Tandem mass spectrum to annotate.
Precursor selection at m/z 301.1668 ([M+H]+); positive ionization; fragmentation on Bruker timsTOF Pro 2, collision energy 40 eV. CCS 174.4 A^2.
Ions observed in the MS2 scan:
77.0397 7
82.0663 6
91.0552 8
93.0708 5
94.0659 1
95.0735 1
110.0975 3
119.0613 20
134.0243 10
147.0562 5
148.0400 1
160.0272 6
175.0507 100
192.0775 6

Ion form [M+H]+; neutral M computed as 301.1668 - 1.0073 = 300.1595.
Got 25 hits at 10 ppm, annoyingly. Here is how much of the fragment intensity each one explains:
C9H20N10S +0.7 ppm, 100%
C16H20N4O2 +3.0 ppm, 100%
C11H21ClN8 +5.8 ppm, 100%
C9H17FN10O +8.1 ppm, 97%
Equal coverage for C16H20N4O2 and C9H20N10S in the MS/MS; the formula we report is C16H20N4O2 (+3.0 ppm, RDBE 9).
Fragment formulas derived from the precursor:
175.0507 C9H7N2O2+, loss of C7H14N2
160.0272 C8H4N2O2+, loss of C8H17N2
134.0243 C7H4NO2+, loss of C9H17N3
119.0613 C7H7N2+, loss of C9H14N2O2
91.0552 C7H7+, loss of C9H14N4O2
82.0663 C5H8N+, loss of C11H13N3O2
77.0397 C6H5+, loss of C10H16N4O2
Suggested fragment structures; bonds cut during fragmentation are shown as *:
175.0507 *C(=O)c1occc1-c1cnn(C)c1
160.0272 *C(=O)c1occc1-c1cnn(*)c1
91.0552 *C1CC(*)C12CCC2
82.0663 *C(N)C1(*)CCC1
The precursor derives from N-{3-aminospiro[3.3]heptan-1-yl}-3-(1-methyl-1H-pyrazol-4-yl)furan-2-carboxamide (C16H20N4O2), SMILES Cn1cc(-c2ccoc2C(=O)NC2CC(N)C23CCC3)cn1.
Other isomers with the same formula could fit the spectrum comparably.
